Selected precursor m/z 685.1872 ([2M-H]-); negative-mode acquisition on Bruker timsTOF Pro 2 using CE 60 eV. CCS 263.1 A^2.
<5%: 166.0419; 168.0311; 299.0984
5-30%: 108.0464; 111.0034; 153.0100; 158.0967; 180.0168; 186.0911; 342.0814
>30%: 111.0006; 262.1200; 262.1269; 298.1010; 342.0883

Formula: C19H18ClNO3
Precursor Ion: C38H35Cl2N2O6-
Smiles: O=C(O)c1ccccc1C1CCN(C(=O)c2ccc(Cl)cc2)CC1
